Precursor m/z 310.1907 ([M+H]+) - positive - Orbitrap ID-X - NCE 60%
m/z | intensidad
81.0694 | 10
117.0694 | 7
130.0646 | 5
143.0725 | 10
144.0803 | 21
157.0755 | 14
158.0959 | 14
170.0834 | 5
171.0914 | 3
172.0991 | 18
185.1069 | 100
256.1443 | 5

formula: C19H23N3O
smiles: C1C=CCC(C(=O)NCCc2ccc(-c3ccnn3C)cc2)C1
